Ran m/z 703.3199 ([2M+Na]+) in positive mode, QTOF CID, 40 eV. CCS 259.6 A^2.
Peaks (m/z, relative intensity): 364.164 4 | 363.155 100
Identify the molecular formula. C17H20N6O2. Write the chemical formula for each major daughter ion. 363.155 C17H20N6NaO2+.
